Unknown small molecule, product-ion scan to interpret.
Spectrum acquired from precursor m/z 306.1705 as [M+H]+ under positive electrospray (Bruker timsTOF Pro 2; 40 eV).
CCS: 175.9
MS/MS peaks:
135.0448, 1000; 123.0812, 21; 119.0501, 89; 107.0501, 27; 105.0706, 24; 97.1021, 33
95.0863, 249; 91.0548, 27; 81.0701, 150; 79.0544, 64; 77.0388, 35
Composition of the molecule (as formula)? C17H23NO4. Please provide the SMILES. COC1CCCC(CC(=O)NCc2cccc(C(=O)O)c2)C1.
